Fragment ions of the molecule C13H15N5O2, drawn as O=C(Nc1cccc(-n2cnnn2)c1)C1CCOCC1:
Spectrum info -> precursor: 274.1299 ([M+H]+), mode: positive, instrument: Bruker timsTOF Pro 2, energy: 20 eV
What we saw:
134.072 999
85.065 291 C5H9O+
132.056 217
274.130 183 C13H16N5O2+
67.055 126 C5H7+
160.051 92
228.113 60
113.060 42 C6H9O2+
184.088 37
231.112 28
CCS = 174.4
